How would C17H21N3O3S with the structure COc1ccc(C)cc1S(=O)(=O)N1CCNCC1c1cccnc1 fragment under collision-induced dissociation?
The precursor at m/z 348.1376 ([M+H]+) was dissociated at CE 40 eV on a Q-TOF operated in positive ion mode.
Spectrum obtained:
strong (>30%): 91.0551 92.0511 106.0660 107.0609 119.0617 120.0700 133.0767 162.1033
